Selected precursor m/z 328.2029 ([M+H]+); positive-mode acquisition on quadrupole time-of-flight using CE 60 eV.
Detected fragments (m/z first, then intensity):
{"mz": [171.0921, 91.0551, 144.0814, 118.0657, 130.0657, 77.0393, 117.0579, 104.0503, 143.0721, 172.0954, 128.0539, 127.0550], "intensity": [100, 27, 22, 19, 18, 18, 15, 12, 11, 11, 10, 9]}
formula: C19H25N3O2
smiles: O=C(COC1CCCCC1)NCCc1ccn(-c2ccccc2)n1
